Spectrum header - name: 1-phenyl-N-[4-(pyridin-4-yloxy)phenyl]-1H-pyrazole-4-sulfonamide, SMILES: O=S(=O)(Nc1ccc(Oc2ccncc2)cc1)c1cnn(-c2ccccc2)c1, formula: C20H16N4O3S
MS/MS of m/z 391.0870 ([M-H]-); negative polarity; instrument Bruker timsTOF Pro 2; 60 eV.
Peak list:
92.051 ... 16 C6H6N-
94.030 ... 9 C5H4NO-
116.050 ... 9
141.046 ... 100 C9H5N2-
143.061 ... 42 C9H7N2-
145.041 ... 5
221.072 ... 8
222.079 ... 5
CCS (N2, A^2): 197.1
